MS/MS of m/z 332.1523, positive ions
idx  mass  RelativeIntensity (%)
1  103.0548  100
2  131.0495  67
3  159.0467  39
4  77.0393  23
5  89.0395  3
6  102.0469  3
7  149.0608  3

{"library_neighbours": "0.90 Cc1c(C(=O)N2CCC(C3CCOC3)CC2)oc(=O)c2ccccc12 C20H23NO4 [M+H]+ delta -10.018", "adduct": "[M+H-H2O]+", "neutral_mass": "349.1539", "formula": "C19H19N5O2", "precursor_ion": "C19H18N5O+", "fragments": "131.0495 C9H7O+, 103.0548 C8H7+, 77.0393 C6H5+", "smiles": "N#CCC1(CN2C(=O)CCc3cc(NC(=O)c4cn[nH]c4)ccc32)CC1", "instrument": "Bruker timsTOF Pro 2", "collision_energy": "60 eV", "ccs": "180.5"}
